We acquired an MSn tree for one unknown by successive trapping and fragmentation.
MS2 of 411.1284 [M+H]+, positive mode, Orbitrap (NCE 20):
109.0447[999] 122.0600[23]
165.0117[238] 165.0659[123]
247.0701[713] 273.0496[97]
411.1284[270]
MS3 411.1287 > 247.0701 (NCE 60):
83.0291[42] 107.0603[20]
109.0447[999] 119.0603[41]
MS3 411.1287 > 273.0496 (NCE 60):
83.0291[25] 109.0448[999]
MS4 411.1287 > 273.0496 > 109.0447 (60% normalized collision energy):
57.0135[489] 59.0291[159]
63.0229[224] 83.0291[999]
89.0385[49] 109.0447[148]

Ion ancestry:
C21H20FN4O2S+ -(C8H8N2O2)-> C13H12FN2S+
C21H20FN4O2S+ -(C7H10N2O)-> C14H10FN2OS+ -(C7H4N2OS)-> C7H6F+
Question: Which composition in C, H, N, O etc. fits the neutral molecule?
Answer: C21H19FN4O2S
Question: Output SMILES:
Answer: Cc1nn(Cc2ccc(F)cc2)c2sc(C(=O)NCCc3ccc(=O)[nH]c3)cc12
